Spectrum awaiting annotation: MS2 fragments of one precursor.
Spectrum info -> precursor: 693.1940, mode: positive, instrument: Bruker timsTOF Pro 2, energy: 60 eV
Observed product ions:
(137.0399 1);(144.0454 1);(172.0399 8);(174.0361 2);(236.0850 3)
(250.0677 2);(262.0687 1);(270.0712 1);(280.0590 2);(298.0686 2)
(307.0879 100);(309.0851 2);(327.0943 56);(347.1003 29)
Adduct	[2M+H]+
Formula	C18H13F3N2O2
Smiles	O=C(NCc1cccc(C(F)(F)F)c1)c1cc(=O)[nH]c2ccccc12
Name	2-oxo-N-{[3-(trifluoromethyl)phenyl]methyl}-1,2-dihydroquinoline-4-carboxamide
